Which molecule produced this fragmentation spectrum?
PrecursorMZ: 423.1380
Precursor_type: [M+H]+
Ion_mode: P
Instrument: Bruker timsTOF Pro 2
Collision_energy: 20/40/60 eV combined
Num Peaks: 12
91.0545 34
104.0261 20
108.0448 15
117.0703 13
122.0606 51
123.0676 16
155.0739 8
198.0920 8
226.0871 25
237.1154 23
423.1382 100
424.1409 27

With [M+H]+ as the ion type, we get M = 423.1380 - 1.0073 = 422.1307.
With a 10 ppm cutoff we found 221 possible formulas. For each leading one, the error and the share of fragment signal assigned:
C16H22N8O2S2 0.0 ppm, 89%
C12H19FN8O8 -0.6 ppm, 89%
C21H16F2N6O2 +1.1 ppm, 89%
C23H22N2O4S +1.6 ppm, 89%
Coverage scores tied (C23H22N2O4S, C16H22N8O2S2); formula set to C23H22N2O4S (+1.6 ppm, RDBE 14).
Breaking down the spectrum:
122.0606 C7H8NO+, loss of C16H15NO3S
117.0703 C9H9+, loss of C14H14N2O4S
108.0448 C6H6NO+, loss of C17H17NO3S
104.0261 C7H4O+, loss of C16H19N2O3S
91.0545 C7H7+, loss of C16H16N2O4S; benzyl/tropylium
Substructures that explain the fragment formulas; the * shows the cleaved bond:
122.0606 *Nc1ccc(OC)cc1
117.0703 *CC(C*)c1ccccc1
108.0448 *Nc1ccc(O*)cc1
104.0261 *C(=O)c1ccc(*)cc1
So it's COc1ccc(NS(=O)(=O)c2ccc(C(=O)N3CC(c4ccccc4)C3)cc2)cc1, which fits C23H22N2O4S.
